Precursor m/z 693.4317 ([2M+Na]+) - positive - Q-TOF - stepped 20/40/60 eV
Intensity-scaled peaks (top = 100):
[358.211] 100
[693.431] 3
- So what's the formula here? C18H29N3O3
